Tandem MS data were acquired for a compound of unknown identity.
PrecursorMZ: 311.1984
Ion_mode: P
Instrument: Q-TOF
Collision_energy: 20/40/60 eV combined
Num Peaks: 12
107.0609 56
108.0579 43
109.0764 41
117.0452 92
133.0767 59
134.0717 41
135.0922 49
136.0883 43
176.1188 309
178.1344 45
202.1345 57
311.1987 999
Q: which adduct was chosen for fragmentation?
[M+H]+
Q: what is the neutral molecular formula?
C17H22N6
Please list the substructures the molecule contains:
aniline nitrogen; pyridine; piperazine; pyrimidine
Canonical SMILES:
C1CN(c2cc(C)nc(C3CC3)n2)CCN1c1ccc(N)nc1
